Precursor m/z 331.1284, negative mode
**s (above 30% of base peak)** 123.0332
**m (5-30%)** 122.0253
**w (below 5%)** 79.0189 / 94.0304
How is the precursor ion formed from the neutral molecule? [M-H]-
If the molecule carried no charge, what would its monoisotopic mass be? 332.1348
Empirical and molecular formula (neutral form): C15H19F3N2O3
functional_groups: amide, phenol, methoxy, tertiary amine, benzene ring, piperidine, trifluoromethyl
Q: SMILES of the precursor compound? COc1ccc(O)c(NC(=O)CN2CCC(C(F)(F)F)CC2)c1
Compound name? N-(2-hydroxy-5-methoxyphenyl)-2-[4-(trifluoromethyl)piperidin-1-yl]acetamide
MS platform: Bruker timsTOF Pro 2
Energy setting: 60 eV
CCS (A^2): 177.1
